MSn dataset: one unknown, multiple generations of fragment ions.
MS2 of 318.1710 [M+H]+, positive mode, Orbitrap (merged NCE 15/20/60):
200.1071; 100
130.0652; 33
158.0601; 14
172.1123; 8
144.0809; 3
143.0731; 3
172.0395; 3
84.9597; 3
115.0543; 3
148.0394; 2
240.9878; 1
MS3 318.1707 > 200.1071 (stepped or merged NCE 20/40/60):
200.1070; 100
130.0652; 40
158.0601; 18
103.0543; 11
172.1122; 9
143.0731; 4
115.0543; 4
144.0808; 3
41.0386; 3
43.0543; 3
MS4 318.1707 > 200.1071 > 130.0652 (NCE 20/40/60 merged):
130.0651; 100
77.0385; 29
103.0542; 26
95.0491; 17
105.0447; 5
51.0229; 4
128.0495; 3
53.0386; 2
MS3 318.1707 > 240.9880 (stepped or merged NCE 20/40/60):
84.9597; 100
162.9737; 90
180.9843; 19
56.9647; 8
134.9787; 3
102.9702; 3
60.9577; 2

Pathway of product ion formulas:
C18H24NO4+ -(C5H10O3)-> C13H14NO+ -(C4H6O)-> C9H8N+
FORMULA	C18H23NO4
SMILES	CCCN1C(=O)C(O)(C2COC(C)(C)CC2=O)c2ccccc21
